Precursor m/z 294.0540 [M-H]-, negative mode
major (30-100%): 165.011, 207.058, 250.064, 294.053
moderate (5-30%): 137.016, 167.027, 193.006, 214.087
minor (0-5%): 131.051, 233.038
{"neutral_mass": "295.0611", "candidate_formulas": "C14H14ClNO4 (+0.5 ppm), C11H15ClFNO5 (-3.4 ppm), C10H12F3N3O2S (+3.5 ppm), C8H16ClF2NO6 (-7.3 ppm); 48 CHNOPSFCl formulas within 10 ppm", "formula": "C14H14ClNO4", "fragments": "250.064 C13H13ClNO2-, 233.038 C13H10ClO2-, 214.087 C13H12NO2-, 193.006 C10H6ClO2-, 167.027 C9H8ClO-, 165.011 C9H6ClO-, 137.016 C8H6Cl-", "smiles": "Cc1c(C(=O)NC(C)(C)C(=O)O)oc2c(Cl)cccc12", "instrument": "Bruker timsTOF Pro 2", "collision_energy": "20 eV", "ccs": "172.4"}
